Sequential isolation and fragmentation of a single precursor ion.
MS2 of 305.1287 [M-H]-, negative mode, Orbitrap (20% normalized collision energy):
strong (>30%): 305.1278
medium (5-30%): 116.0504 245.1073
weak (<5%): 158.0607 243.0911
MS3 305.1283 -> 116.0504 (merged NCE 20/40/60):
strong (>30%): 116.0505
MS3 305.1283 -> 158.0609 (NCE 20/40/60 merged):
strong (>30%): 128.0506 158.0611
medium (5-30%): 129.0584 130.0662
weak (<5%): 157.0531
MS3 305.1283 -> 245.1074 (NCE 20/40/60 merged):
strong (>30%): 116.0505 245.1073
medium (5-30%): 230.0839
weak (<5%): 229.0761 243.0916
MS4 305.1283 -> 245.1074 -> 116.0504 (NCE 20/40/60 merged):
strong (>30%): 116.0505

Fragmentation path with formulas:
C19H17N2O2- -(C11H11NO2)-> C8H6N-
C19H17N2O2- -(C9H9NO)-> C10H8NO-
C19H17N2O2- -(C2H4O2)-> C17H13N2- -(C9H7N)-> C8H6N-
Q: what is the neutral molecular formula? C19H18N2O2
Inferred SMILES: OCC(O)C(c1c[nH]c2ccccc12)c1c[nH]c2ccccc12
Putative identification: Fusarindole B
